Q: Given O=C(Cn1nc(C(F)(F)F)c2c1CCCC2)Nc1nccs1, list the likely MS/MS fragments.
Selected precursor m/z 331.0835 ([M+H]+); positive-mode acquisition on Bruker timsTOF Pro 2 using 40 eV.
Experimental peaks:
TALL [> 30 %]	101.0176; 183.0737; 203.0796
MEDIUM [5–30 %]	113.0176; 141.0121; 156.0625; 163.0674; 211.0682; 231.0745; 271.0651
SHORT [≤ 5 %]	133.0760; 185.0881
